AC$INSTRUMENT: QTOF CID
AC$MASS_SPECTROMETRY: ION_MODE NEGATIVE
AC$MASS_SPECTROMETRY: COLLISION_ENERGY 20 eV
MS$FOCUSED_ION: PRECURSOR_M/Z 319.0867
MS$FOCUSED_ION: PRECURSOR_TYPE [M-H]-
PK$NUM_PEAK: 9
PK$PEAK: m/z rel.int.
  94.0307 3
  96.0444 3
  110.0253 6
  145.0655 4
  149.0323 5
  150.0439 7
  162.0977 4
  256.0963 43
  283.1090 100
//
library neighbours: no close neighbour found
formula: C16H17ClN2O3
fragments: 283.1090 C16H15N2O3-, 256.0963 C15H14NO3-, 150.0439 C7H6N2O2-, 145.0655 C10H9O-, 110.0253 C5H4NO2-, 94.0307 C5H4NO-
rdbe: 9
smiles: Cc1noc(Cl)c1CC(=O)NCC1CCOc2ccccc21
